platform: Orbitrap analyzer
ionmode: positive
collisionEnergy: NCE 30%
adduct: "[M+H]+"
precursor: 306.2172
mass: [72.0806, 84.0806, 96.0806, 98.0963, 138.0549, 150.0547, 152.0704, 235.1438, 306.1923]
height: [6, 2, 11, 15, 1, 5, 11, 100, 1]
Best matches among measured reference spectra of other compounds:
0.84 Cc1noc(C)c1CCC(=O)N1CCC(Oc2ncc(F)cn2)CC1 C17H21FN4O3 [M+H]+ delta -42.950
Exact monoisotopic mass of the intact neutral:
305.2103
Molecular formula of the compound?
C17H27N3O2
Report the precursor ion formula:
C17H28N3O2+
Main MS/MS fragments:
235.1438 C13H19N2O2+, 152.0704 C8H10NO2+, 98.0963 C6H12N+, 96.0806 C6H10N+, 72.0806 C4H10N+
Give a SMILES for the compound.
C1CCCN(Cc2cc(=O)c(O)c(CN3CCCC3)n2C)C1
